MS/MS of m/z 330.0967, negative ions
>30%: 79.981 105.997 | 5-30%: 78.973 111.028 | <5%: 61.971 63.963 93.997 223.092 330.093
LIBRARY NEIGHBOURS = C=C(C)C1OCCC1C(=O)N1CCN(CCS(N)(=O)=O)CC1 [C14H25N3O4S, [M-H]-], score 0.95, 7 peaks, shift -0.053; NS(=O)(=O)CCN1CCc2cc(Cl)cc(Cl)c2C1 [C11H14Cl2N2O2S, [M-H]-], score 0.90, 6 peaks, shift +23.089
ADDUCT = [M-H]-
CANDIDATE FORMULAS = C18H18FNO2S (-0.8 ppm), C11H18FN7S2 (-2.8 ppm), C13H21N3O3S2 (+4.7 ppm), C18H15F2NO3 (+6.0 ppm), C11H18F4N3O2P (-10.0 ppm); 66 CHNOPSFCl formulas within 10 ppm
FORMULA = C13H21N3O3S2
PRECURSOR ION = C13H20N3O3S2-
FRAGMENTS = 223.092 C11H15N2OS-, 111.028 C6H7S-, 105.997 C2H4NO2S-, 79.981 H2NO2S-, 78.973 HNO2S-, 63.963 O2S-, 61.971 NOS-
SMILES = Cc1scc(C(=O)N2CCN(CCS(N)(=O)=O)CC2)c1C
NAME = 2-[4-(4,5-dimethylthiophene-3-carbonyl)piperazin-1-yl]ethane-1-sulfonamide
INSTRUMENT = Bruker timsTOF Pro 2
COLLISION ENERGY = 40 eV
CCS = 186.8
